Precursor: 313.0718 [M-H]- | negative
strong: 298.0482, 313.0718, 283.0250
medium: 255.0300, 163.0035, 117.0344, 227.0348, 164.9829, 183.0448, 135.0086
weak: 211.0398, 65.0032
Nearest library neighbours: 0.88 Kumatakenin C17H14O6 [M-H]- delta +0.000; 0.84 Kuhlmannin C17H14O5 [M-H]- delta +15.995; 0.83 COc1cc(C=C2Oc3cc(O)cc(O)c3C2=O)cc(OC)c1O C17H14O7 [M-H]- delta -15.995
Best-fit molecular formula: C17H14O6
What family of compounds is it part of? Phenylpropanoids and polyketides > Flavonoids
Natural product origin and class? Shikimates and Phenylpropanoids / Flavonoids
Compound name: Pectolinarigenin
Which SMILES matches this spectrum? COc1ccc(-c2cc(=O)c3c(O)c(OC)c(O)cc3o2)cc1
Known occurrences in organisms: Cirsium japonicum, Millingtonia hortensis, Schkuhria pinnata and others
MS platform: Orbitrap ID-X
Which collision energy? stepped or merged NCE 20/30/60
